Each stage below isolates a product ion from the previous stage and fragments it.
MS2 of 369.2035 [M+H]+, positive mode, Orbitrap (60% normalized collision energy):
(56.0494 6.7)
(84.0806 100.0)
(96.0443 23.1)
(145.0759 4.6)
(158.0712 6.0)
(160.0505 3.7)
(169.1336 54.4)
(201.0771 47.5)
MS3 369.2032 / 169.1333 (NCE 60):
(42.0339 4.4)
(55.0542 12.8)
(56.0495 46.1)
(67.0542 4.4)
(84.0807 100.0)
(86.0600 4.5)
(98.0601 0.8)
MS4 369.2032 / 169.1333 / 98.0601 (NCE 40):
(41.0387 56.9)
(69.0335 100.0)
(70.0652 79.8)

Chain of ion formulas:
C19H25N6O2+, minus C10H8N4O gives C9H17N2O+, minus C4H9N gives C5H8NO+
Question: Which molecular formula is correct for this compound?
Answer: C19H24N6O2
Question: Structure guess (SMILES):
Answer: Cc1cc(NC(=O)N2CCCC(N3CCCC3=O)C2)n(-c2ccccn2)n1
